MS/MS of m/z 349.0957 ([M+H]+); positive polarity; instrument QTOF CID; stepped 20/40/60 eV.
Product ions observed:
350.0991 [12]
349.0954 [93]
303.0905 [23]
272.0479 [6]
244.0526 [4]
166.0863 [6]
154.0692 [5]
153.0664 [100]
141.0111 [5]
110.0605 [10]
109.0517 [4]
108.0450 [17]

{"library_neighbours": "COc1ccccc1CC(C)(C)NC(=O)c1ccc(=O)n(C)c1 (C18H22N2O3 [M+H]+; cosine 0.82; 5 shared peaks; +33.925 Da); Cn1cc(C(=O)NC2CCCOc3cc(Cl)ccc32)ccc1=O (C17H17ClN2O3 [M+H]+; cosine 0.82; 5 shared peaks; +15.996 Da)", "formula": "C17H17ClN2O4", "fragments": "303.0905 C16H16ClN2O2+; 272.0479 C15H11ClNO2+; 153.0664 C7H9N2O2+; 110.0605 C6H8NO+; 108.0450 C6H6NO+", "groups": "carboxylic acid, amide, benzene ring, pyridine, aryl chloride", "smiles": "CCC(NC(=O)c1ccc(=O)n(C)c1)(C(=O)O)c1ccc(Cl)cc1"}
